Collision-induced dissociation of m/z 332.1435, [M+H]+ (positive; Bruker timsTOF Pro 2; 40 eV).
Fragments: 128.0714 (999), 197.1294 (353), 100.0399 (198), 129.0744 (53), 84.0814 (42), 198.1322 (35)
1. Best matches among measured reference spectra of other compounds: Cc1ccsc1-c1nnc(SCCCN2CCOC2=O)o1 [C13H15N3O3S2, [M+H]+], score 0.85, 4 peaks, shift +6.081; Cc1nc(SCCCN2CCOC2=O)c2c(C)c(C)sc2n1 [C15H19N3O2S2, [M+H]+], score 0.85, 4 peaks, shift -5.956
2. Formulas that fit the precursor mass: C15H15F2N7 (+1.6 ppm), C17H21N3O2S (+2.3 ppm), C22H18FNO (-3.1 ppm), C9H17F4N7O2 (-5.3 ppm); 55 CHNOPSFCl formulas within 10 ppm
3. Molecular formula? C17H21N3O2S
4. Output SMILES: O=C1OCCN1CCCN1CCCC1c1nc2ccccc2s1
5. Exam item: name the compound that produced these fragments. 3-{3-[2-(1,3-benzothiazol-2-yl)pyrrolidin-1-yl]propyl}-1,3-oxazolidin-2-one
